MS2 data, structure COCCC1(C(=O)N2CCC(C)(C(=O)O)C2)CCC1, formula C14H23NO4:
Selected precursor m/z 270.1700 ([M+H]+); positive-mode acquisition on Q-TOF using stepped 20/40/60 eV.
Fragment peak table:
Faint: m/z 81.033 [C5H5O+] 82.065 [C5H8N+] 83.049 [C5H7O+] 122.096 [C8H12N+] 128.070 [C6H10NO2+] 136.112 [C9H14N+] 166.122 [C10H16NO+]
Moderate: m/z 77.039 [C6H5+] 83.086 [C6H11+] 84.081 [C5H10N+] 164.107 [C10H14NO+] 165.114 [C10H15NO+] 270.170 [C14H24NO4+]
Intense: m/z 79.054 [C6H7+] 81.070 [C6H9+] 113.096 [C7H13O+] 141.092 [C8H13O2+] 210.113 [C11H16NO3+] 238.144 [C13H20NO3+]
Ion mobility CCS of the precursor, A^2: 158.7
